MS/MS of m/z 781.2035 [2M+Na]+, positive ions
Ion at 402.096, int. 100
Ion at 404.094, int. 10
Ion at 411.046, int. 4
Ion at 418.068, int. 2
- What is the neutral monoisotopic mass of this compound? 379.1065
- Give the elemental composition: C16H20F3NO4S
- MS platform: Bruker timsTOF Pro 2
- CE: 40 eV
- CCS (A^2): 248.6
